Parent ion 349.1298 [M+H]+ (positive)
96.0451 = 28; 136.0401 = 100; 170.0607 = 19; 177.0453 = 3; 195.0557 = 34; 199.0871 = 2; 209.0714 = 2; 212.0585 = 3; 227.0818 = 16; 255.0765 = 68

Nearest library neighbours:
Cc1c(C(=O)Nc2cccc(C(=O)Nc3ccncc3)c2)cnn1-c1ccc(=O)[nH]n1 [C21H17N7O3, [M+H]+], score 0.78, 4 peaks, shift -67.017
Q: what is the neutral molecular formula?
C19H16N4O3
Calculated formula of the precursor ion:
C19H17N4O3+
Peak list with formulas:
255.0765 C14H11N2O3+, 227.0818 C13H11N2O2+, 212.0585 C12H8N2O2+, 195.0557 C12H7N2O+, 136.0401 C7H6NO2+, 96.0451 C5H6NO+
Detected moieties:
amide, methoxy, benzene ring, pyridine
Structure, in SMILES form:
COc1ncccc1C(=O)Nc1cccc(C(=O)Nc2ccccn2)c1
MS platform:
Bruker timsTOF Pro 2
CE:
40 eV
CCS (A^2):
192.9
